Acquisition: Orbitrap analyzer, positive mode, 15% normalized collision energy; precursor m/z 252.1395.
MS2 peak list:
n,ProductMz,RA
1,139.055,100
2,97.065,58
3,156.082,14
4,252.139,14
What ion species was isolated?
[M+H]+
Provide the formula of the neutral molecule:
C14H18FNO2
Precursor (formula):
C14H19FNO2+
Which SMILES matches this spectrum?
COc1ccc(F)cc1CNC(=O)C1CC1(C)C
